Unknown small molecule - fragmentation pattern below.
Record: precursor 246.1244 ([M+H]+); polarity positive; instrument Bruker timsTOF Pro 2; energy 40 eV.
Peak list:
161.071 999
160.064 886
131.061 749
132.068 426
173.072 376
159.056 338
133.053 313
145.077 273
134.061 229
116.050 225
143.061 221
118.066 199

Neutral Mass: 245.1164
Precursor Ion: C13H16N3O2+
Fragments: 173.072 C10H9N2O+; 161.071 C9H9N2O+; 160.064 C9H8N2O+; 159.056 C9H7N2O+; 145.077 C9H9N2+; 133.053 C8H7NO+; 132.068 C8H8N2+; 131.061 C8H7N2+
Formula: C13H15N3O2
Rdbe: 8
Groups: amide; benzene ring; pyrazole
Smiles: CCNC(=O)COc1ccc(-n2cccn2)cc1
